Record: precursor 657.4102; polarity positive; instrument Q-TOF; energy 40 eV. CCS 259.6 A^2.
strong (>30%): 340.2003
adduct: [2M+Na]+
formula: C18H27N3O2
